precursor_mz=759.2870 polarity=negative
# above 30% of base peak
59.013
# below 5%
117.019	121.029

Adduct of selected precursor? [M+HCOO]-. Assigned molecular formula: C37H46O14. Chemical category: Hexacarboxylic acids and derivatives. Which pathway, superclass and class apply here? Terpenoids > Diterpenoids. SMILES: CC(=O)OCC(=O)OC1C2C(OC(=O)c3ccccc3)C(C)CC2(O)C(OC(C)=O)C2(C)C3CC(C)(C)C(=O)C3CC1(OC(C)=O)C2OC(C)=O. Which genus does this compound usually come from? Euphorbia. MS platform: Orbitrap ID-X. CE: NCE 15.
